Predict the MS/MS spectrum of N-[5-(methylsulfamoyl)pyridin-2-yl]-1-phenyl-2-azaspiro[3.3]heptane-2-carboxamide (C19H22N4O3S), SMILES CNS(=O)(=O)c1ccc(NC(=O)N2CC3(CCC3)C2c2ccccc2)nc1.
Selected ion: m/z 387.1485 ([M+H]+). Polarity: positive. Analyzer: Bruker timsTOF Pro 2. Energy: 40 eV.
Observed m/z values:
{91.0548, 5} [C7H7+] {94.0529, 2} [C5H6N2+] {115.0550, 7} [C9H7+] {128.0630, 3} [C10H8+] {129.0707, 31} [C10H9+] {142.0785, 4} [C11H10+] {157.1023, 8} [C12H13+] {185.0027, 6} [C6H5N2O3S+] {188.0496, 18} {214.0288, 100} {243.0553, 3}
CCS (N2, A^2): 196.7
